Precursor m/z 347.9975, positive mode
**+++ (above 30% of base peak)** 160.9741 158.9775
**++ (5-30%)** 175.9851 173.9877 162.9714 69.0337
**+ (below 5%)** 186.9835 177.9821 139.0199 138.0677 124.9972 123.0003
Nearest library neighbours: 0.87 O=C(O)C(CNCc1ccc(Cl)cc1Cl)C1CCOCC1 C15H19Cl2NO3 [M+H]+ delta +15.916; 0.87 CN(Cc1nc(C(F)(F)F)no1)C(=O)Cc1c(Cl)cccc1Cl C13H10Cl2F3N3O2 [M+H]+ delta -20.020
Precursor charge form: [M+H]+
Candidate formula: C12H11Cl2N3O3S
Assign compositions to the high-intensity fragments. 123.0003 C7H4Cl+
Neutral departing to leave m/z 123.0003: C5H8ClN3O3S
Ring/double-bond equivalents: 8
Structure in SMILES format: c1(C2CC2)nc(NS(=O)(=O)Cc2ccc(Cl)c(Cl)c2)no1
Which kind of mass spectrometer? Bruker timsTOF Pro 2
Energy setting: 40 eV
CCS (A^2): 163.4
